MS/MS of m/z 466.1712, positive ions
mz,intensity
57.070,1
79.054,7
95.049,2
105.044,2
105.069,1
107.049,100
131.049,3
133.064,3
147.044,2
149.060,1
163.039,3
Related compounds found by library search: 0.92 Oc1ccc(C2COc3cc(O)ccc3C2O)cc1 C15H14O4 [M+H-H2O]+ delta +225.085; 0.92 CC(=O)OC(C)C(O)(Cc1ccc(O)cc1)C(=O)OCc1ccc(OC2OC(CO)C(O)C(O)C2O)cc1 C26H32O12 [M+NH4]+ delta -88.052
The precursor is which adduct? [M+NH4]+
Composition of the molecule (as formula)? C22H24O10
Which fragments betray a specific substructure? 163.039 = caffeoyl acylium
Biosynthetic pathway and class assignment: Shikimates and Phenylpropanoids / Phenylpropanoids (C6-C3)
Propose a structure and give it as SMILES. O=C(C=Cc1ccc(O)c(O)c1)OCc1ccccc1OC1OC(CO)C(O)C(O)C1O
Identified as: populoside
What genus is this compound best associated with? Populus
Instrument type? Orbitrap ID-X
Which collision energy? NCE 60%
